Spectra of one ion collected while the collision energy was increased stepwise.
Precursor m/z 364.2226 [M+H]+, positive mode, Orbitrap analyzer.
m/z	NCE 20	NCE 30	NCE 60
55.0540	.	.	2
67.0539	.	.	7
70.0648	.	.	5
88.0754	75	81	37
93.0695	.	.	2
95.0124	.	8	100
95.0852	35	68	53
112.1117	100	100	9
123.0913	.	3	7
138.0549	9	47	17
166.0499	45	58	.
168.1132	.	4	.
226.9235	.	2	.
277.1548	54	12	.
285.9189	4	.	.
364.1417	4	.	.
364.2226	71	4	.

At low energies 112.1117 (C7H14N+) dominates the spectrum; 95.0124 (C5H3O2+) does so at high energies.
Dominant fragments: 277.1548 C15H21N2O3+, 166.0499 C8H8NO3+, 138.0549 C7H8NO2+, 112.1117 C7H14N+, 95.0852 C7H11+, 95.0124 C5H3O2+, 88.0754 C4H10NO+. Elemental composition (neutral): C19H29N3O4. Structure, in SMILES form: CC(NC(=O)c1ccoc1)C(=O)NCC1(N2CCOCC2)CCCCC1.
